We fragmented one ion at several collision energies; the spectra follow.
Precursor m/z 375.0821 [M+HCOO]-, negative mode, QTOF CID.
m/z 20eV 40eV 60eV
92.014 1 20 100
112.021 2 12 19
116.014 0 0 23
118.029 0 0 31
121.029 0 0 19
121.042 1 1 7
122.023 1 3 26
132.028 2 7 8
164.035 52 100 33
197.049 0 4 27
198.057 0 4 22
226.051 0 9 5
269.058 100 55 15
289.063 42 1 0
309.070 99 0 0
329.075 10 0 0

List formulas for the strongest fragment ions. 289.063 C14H10FN2O4-; 164.035 C8H6NO3-; 122.023 C4H3F3N-; 121.029 C7H5O2-; 118.029 C7H4NO-; 116.014 C7H2NO-; 92.014 C5H2NO-
Neutral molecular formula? C14H13F3N2O4
Please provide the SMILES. NC(=O)C1CN(C(=O)c2ccc3c(c2)OCO3)CC1C(F)(F)F
